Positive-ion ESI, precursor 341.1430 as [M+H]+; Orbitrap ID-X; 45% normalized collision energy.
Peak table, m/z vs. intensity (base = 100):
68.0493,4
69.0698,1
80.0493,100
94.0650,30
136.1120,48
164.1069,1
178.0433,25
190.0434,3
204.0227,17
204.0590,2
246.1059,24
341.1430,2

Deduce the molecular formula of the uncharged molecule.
C18H20N4OS
For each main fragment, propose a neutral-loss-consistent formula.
246.1059 C13H16N3S+; 178.0433 C8H8N3S+; 136.1120 C9H14N+; 94.0650 C6H8N+; 80.0493 C5H6N+
Please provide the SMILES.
n1c(-c2cccnc2)csc1NC(=O)C(CC(C)C)n1cccc1
